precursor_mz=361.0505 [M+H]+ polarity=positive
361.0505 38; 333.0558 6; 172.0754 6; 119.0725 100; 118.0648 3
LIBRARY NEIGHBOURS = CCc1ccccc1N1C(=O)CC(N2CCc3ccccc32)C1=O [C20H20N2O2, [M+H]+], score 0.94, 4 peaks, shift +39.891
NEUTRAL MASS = 360.0432
CANDIDATE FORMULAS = C18H14Cl2N2O2 (0.0 ppm), C12H15ClF2O8 (+2.4 ppm), C9H12F3N4O6P (-4.0 ppm), C16H12N2O6S (+4.5 ppm); 77 CHNOPSFCl formulas within 5 ppm
FORMULA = C18H14Cl2N2O2
FRAGMENTS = 333.0558 C17H15Cl2N2O+; 172.0754 C11H10NO+; 119.0725 C8H9N+; 118.0648 C8H8N+
GROUPS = imide, aniline nitrogen, benzene ring, aryl chloride
SMILES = O=C1CC(N2CCc3ccccc32)C(=O)N1c1cc(Cl)cc(Cl)c1
INSTRUMENT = Orbitrap ID-X
COLLISION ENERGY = NCE 20
